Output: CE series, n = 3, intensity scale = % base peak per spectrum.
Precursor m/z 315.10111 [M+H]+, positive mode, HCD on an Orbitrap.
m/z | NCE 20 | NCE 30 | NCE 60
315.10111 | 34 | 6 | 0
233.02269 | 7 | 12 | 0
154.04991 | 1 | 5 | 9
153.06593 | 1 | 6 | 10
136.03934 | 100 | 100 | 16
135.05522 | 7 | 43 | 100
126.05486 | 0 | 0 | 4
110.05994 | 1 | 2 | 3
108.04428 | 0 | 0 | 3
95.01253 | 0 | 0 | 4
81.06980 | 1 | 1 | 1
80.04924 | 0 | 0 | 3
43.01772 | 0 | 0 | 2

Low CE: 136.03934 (C7H6NO2+) most intense. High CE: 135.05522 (C7H7N2O+) most intense.
{"fragments": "153.06593 C7H9N2O2+; 136.03934 C7H6NO2+; 135.05522 C7H7N2O+", "formula": "C13H18N2O5S", "smiles": "Cn1cc(C(=O)NS(=O)(=O)CC2CCCCO2)ccc1=O"}
